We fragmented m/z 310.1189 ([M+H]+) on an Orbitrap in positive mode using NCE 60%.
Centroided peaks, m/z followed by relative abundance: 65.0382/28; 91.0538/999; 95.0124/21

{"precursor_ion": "C17H16N3O3+", "fragments": "91.0538 C7H7+", "diagnostic_ions": "91.0538 = benzyl/tropylium", "formula": "C17H15N3O3", "groups": "lactam; benzene ring; furan", "smiles": "O=C1CC(c2noc(-c3ccco3)n2)CN1Cc1ccccc1"}
